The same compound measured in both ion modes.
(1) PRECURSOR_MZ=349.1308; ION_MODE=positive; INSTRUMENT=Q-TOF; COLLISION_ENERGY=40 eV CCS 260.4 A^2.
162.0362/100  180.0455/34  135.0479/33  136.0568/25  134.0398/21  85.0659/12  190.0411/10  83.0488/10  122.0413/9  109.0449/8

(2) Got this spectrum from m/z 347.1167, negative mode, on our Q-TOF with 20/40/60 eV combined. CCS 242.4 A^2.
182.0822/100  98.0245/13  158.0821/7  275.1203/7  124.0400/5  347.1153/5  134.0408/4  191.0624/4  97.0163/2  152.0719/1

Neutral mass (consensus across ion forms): 348.1235 from 349.1308 as [M+H]+; 348.1240 from 347.1167 as [M-H]-
FORMULA	C16H17FN4O4
FRAGMENTS	from the [M+H]+ precursor, 190.0411 C9H5FN3O+; 109.0449 C7H6F+; 85.0659 C5H9O+; 83.0488 C5H7O+
SMILES	O=C(O)CN(C(=O)c1cn(-c2ccc(F)cc2)nn1)C1CCOCC1
NAME	2-{1-[1-(4-fluorophenyl)-1H-1,2,3-triazol-4-yl]-N-(oxan-4-yl)formamido}acetic acid
